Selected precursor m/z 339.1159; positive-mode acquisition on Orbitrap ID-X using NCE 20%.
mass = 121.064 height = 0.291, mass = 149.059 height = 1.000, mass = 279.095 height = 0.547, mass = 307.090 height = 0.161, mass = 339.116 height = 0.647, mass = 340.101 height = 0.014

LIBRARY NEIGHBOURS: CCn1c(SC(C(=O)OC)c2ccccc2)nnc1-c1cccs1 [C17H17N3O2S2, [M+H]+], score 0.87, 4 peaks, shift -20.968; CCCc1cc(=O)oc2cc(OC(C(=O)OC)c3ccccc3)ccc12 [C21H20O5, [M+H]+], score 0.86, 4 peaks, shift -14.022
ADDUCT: [M+H]+
NEUTRAL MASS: 338.1089
CANDIDATE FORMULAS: C11H14N8O5 (-0.3 ppm), C19H18N2O2S (-0.8 ppm), C14H19ClN6S (+1.7 ppm), C14H21F2O5P (-2.5 ppm); 40 CHNOPSFCl formulas within 5 ppm
FORMULA: C19H18N2O2S
FRAGMENTS: 279.095 C17H15N2S+; 149.059 C9H9O2+; 121.064 C8H9O+
SMILES: COC(=O)C(Sc1nc2c(cc1C#N)CCCC2)c1ccccc1
